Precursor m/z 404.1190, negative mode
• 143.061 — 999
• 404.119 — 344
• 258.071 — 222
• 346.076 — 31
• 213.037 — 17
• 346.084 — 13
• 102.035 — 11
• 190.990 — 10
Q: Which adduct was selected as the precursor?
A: [M-H]-
Q: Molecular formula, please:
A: C21H19N5O2S
Q: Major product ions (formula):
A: 346.076 C18H12N5OS-, 143.061 C9H7N2-
Q: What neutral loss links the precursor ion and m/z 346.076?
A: C3H6O
Q: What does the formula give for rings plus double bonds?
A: 15
Q: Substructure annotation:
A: amide; benzene ring; morpholine; pyrazole; thiazole
Q: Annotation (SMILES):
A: O=C(Nc1ccc2nc(N3CCOCC3)sc2c1)c1cc(-c2ccccc2)[nH]n1
Q: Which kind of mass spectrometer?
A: Bruker timsTOF Pro 2
Q: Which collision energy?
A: 40 eV
Q: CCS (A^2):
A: 211.7
